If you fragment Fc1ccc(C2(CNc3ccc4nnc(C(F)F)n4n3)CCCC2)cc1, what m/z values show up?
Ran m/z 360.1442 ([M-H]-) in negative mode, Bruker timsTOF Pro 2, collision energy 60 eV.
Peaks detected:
77.0145 8
149.0264 100
169.0334 35
Collision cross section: 189.6
